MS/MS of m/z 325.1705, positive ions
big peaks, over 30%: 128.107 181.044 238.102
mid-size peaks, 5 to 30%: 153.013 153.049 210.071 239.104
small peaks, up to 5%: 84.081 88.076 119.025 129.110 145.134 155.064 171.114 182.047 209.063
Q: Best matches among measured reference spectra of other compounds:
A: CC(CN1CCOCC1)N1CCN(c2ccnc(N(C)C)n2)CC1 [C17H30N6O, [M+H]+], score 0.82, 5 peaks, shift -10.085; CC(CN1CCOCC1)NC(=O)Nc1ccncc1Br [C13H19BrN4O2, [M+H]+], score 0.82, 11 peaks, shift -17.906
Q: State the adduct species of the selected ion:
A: [M+H]+
Q: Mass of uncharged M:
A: 324.1620
Q: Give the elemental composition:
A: C15H24N4O2S
Q: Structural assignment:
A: CCSc1ccc(NC(=O)NC(C)CN2CCOCC2)cn1
Q: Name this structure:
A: 3-[6-(ethylsulfanyl)pyridin-3-yl]-1-[1-(morpholin-4-yl)propan-2-yl]urea
Q: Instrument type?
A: Bruker timsTOF Pro 2
Q: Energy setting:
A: 40 eV
Q: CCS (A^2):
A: 183.0
